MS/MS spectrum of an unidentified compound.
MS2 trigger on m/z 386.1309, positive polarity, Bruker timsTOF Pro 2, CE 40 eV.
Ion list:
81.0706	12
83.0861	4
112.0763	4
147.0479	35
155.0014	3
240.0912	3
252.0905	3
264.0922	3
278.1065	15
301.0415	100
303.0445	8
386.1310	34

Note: [M+H]+ assumed; M = 386.1309 - 1.0073 = 385.1236 Da.
Taking C17H24ClN3O3S from the 124 candidates at 10 ppm (+2.4 ppm error, RDBE 7).
So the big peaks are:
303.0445 C11H14ClN3O3S+, loss of C6H11
301.0415 C12H14ClN2O3S+, loss of piperidine (C5H11N)
278.1065 C14H17ClN3O+, loss of C3H8O2S
147.0479 C6H11O2S+, loss of C11H14ClN3O
81.0706 C6H9+, loss of C11H16ClN3O3S
Annotated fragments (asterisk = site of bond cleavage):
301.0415 *C(=O)c1cnc(NCC2CCCS(=O)(=O)C2)c(Cl)c1
147.0479 *CC1CCCS(=O)(=O)C1
The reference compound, O=C(c1cnc(NCC2CCCS(=O)(=O)C2)c(Cl)c1)N1CCCCC1, has the formula C17H24ClN3O3S.
Without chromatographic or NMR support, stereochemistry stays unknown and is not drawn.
